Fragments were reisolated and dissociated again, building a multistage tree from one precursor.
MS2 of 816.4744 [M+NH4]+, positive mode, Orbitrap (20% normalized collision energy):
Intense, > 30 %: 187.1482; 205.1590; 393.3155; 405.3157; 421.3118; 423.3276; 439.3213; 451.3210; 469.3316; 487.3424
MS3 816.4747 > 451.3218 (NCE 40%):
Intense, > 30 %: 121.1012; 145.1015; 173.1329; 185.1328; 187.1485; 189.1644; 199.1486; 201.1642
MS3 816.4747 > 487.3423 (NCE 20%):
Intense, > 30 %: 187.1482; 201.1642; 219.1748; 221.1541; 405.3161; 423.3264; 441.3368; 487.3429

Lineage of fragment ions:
C41H70NO15+ -(C11H27NO12)-> C30H43O3+
C41H70NO15+ -(C11H23NO10)-> C30H47O5+
So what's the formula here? C41H66O15. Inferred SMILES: CC1(CO)CCC2(C(=O)OC3OC(CO)C(O)C(O)C3O)CCC3(C)C(=CCC4C5(C)CC(O)C(OC6OCC(O)C(O)C6O)C(C)(CO)C5CCC43C)C2C1.
